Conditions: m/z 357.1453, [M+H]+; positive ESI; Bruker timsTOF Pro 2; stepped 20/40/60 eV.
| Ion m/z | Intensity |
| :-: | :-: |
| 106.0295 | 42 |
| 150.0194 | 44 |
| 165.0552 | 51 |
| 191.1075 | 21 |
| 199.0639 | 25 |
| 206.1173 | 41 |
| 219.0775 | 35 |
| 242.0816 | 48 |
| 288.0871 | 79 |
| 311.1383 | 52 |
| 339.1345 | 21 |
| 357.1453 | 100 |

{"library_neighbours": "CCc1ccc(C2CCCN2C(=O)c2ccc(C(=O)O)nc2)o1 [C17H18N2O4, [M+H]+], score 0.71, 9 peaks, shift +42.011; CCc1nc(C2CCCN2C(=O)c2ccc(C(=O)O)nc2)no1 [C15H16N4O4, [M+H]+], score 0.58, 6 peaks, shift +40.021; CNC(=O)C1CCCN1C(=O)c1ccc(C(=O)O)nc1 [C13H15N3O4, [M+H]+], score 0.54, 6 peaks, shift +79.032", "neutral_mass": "356.1372", "formula": "C19H20N2O5", "fragments": "311.1383 C18H19N2O3+, 219.0775 C11H11N2O3+, 206.1173 C12H16NO2+, 150.0194 C7H4NO3+, 106.0295 C6H4NO+", "rdbe": "11", "smiles": "COc1ccc(C2CCCN2C(=O)c2ccc(C(=O)O)nc2)c(OC)c1"}
